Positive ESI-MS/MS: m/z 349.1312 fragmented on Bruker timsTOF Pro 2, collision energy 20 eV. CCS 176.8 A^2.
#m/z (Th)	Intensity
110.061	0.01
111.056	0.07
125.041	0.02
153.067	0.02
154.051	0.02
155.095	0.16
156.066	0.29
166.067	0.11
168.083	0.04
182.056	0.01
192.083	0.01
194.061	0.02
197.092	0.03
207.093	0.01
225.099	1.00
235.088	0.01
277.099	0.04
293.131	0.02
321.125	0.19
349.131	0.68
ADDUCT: [M+H]+
NEUTRAL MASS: 348.1234
PRECURSOR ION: C16H18FN4O4+
FRAGMENTS: 168.083 C9H11FNO+; 166.067 C9H9FNO+
FORMULA: C16H17FN4O4
RDBE: 10
GROUPS: amide, alcohol, benzene ring, aryl fluoride
NAME: (3S,4R)-4-[4-(9-fluoro-2,3,4,5-tetrahydro-1,4-benzoxazepine-4-carbonyl)-1H-1,2,3-triazol-1-yl]oxolan-3-ol
SMILES: O=C(c1cn(C2COCC2O)nn1)N1CCOc2c(F)cccc2C1
